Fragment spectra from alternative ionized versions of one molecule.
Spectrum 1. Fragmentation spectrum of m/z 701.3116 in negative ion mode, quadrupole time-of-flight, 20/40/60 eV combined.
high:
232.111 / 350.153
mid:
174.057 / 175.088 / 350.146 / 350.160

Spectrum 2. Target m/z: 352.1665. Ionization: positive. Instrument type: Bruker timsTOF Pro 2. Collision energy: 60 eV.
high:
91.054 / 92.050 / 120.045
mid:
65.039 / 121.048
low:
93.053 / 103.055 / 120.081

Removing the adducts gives 351.1594 from 701.3116 as [2M-H]-; 351.1592 from 352.1665 as [M+H]+.
formula: C20H21N3O3
fragments: from the [M+H]+ precursor, 120.045 C7H6NO+; 92.050 C6H6N+; 91.054 C7H7+
smiles: O=C(Cc1ccccc1)NCC(=O)Nc1ccc(C(=O)NC2CC2)cc1
name: N-cyclopropyl-4-[2-(2-phenylacetamido)acetamido]benzamide
